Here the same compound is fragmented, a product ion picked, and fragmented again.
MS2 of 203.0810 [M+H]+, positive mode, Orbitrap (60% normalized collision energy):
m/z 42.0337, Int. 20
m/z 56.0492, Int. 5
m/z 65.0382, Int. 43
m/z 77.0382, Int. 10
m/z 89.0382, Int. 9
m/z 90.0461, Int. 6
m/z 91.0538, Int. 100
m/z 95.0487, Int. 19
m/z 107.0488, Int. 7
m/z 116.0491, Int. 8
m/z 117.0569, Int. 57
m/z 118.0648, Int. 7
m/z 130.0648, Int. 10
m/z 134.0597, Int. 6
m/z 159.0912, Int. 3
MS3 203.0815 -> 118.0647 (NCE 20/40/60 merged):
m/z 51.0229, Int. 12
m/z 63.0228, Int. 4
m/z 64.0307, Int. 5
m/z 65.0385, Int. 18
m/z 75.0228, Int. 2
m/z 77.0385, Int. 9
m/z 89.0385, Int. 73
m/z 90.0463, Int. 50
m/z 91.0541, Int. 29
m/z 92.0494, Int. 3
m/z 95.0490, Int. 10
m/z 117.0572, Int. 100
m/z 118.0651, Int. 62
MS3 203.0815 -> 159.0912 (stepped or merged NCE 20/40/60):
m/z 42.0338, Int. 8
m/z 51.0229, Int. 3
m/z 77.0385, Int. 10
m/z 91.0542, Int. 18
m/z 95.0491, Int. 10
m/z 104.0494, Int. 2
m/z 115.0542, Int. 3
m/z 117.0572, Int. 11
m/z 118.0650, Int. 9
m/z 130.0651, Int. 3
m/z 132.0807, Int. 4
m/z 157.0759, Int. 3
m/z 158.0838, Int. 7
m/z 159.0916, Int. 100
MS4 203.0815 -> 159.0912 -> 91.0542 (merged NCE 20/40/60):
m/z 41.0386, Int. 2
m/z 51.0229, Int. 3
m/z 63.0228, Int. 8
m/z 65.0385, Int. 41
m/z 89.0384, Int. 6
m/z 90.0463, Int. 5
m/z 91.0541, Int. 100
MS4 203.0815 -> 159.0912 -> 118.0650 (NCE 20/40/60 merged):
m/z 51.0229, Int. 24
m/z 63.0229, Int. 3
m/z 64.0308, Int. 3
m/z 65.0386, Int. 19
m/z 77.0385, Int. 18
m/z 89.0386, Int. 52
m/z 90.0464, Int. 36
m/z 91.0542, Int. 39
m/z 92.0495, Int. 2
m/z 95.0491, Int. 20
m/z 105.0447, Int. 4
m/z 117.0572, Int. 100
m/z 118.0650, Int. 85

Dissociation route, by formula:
C11H11N2O2+ -(CO2)-> C10H11N2+ -(C2H3N)-> C8H8N+
FORMULA: C11H10N2O2
SMILES: c1(C(=O)O)ccc(-n2nccc2C)cc1
